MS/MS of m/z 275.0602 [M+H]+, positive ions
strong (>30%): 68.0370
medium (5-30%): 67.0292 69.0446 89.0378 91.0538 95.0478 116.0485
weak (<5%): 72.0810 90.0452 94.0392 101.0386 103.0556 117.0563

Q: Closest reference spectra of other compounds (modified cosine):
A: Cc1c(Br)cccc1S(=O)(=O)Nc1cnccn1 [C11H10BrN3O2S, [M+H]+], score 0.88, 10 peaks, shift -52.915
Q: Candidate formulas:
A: C12H10N4O2S (+1.7 ppm), C10H15N2O3PS (-4.3 ppm), C8H18O6S2 (-5.7 ppm); 43 CHNOPSFCl formulas within 10 ppm
Q: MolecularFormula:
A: C12H10N4O2S
Q: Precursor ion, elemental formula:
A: C12H11N4O2S+
Q: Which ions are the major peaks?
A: 116.0485 C8H6N+, 91.0538 C7H7+, 89.0378 C7H5+
Q: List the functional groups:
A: nitrile; sulfonamide; benzene ring
Q: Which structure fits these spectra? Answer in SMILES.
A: Cc1cc(C#N)ccc1S(=O)(=O)Nc1cnccn1
Q: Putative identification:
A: 4-cyano-2-methyl-N-(pyrazin-2-yl)benzene-1-sulfonamide
Q: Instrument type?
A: Bruker timsTOF Pro 2
Q: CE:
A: 60 eV
Q: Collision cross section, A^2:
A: 167.7
